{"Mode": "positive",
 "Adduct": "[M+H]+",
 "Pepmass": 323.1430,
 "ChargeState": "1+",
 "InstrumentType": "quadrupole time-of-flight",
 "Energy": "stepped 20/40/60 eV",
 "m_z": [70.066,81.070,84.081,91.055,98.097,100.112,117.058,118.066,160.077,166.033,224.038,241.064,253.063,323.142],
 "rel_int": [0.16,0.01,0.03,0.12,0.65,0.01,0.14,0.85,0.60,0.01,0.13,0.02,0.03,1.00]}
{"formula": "C16H22N2O3S", "smiles": "CC(=O)N1CCc2ccc(S(=O)(=O)N3CCCCCC3)cc21"}
